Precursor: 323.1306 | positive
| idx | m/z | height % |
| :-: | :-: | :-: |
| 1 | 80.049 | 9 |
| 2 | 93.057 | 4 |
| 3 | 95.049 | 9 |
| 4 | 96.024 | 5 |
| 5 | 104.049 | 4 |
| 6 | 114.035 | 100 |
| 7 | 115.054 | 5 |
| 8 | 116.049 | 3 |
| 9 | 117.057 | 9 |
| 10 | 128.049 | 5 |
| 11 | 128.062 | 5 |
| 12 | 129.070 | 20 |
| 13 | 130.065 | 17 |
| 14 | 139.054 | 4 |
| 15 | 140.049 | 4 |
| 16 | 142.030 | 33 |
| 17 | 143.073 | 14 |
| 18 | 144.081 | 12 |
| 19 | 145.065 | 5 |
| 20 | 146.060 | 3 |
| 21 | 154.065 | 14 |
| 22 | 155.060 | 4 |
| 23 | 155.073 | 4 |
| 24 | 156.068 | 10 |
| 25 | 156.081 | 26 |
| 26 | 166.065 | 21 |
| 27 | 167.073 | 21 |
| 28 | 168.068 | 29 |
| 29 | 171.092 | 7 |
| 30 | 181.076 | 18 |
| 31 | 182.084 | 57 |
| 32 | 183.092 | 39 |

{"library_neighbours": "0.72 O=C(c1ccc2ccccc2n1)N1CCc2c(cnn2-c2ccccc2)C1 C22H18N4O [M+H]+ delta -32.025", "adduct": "[M+H]+", "neutral_mass": "322.1230", "candidate_formulas": "C18H15FN4O (+1.0 ppm), C10H16F6N4O (+1.5 ppm), C15H16F2N4O2 (-2.5 ppm), C10H22N6O2S2 (-3.9 ppm), C8H16F2N10S (-4.6 ppm); 25 CHNOPSFCl formulas within 5 ppm", "formula": "C18H15FN4O", "precursor_ion": "C18H16FN4O+", "smiles": "O=C(c1ccc(F)cn1)N1CCc2c(cnn2-c2ccccc2)C1", "instrument": "Orbitrap ID-X", "collision_energy": "NCE 60%"}
